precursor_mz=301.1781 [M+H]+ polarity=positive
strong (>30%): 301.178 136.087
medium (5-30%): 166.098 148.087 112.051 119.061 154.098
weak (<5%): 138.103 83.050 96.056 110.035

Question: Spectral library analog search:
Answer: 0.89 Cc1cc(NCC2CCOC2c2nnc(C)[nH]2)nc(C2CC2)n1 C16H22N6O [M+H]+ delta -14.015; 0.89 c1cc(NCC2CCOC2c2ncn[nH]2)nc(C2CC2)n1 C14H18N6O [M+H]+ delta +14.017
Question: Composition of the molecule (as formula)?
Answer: C15H20N6O
Question: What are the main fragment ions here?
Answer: 166.098 C8H12N3O+; 148.087 C8H10N3+; 136.087 C7H10N3+
Question: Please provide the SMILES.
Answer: Cc1nnc(C2OCCC2CNc2ccnc(C3CC3)n2)[nH]1
Question: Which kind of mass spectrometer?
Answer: Bruker timsTOF Pro 2
Question: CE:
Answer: 20/40/60 eV combined
Question: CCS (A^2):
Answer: 174.8
